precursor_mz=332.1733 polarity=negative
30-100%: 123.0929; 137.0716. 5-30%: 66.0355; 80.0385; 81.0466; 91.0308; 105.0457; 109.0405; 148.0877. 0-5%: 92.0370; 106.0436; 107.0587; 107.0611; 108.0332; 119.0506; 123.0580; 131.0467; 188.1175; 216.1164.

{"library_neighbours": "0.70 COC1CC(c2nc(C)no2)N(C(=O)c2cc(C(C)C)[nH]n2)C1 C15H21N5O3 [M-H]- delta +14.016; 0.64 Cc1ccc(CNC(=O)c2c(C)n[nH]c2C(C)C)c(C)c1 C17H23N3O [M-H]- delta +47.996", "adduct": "[M-H]-", "neutral_mass": "333.1801", "formula": "C16H23N5O3", "smiles": "COC1CC(c2nc(C)no2)N(C(=O)c2cc(CC(C)C)n[nH]2)C1", "name": "5-[(2R,4S)-4-methoxy-1-[3-(2-methylpropyl)-1H-pyrazole-5-carbonyl]pyrrolidin-2-yl]-3-methyl-1,2,4-oxadiazole", "instrument": "Bruker timsTOF Pro 2", "collision_energy": "60 eV", "ccs": "189.3"}
